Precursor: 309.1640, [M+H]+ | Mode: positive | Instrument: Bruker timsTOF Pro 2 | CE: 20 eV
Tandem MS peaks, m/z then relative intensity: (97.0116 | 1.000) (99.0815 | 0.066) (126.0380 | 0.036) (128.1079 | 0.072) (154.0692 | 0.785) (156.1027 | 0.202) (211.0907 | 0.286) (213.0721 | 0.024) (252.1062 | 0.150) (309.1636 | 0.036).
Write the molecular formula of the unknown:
C16H24N2O2S
Structure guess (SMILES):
CC(C)(C)CC(=O)NCC(=O)N(Cc1ccsc1)C1CC1
